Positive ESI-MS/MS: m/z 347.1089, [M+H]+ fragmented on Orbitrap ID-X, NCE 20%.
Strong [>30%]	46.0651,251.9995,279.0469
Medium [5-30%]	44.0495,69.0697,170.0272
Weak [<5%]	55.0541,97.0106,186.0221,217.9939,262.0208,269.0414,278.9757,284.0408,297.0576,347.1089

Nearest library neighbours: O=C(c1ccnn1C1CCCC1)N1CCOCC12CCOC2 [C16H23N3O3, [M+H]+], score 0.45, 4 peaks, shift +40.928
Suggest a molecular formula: C14H22N2O4S2
Major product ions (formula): 279.0469 C9H15N2O4S2+, 170.0272 C7H8NO2S+, 69.0697 C5H9+, 46.0651 C2H8N+, 44.0495 C2H6N+
Which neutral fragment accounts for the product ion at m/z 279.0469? C5H8
Compute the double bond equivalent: 5
Substructures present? sulfone, aniline nitrogen, sulfonamide, benzene ring
Write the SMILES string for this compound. O=S(C)(=O)c1ccc(NCC2CCC2)c(S(=O)(=O)N(C)C)c1
